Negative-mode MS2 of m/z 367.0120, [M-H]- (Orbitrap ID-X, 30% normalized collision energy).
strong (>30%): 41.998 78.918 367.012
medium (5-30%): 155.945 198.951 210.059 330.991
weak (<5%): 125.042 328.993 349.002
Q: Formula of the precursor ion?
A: C15H16BrN2O2S-
Q: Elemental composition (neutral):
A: C15H17BrN2O2S
Q: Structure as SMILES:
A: O=C(NCCC(CCO)c1cccs1)c1cncc(Br)c1
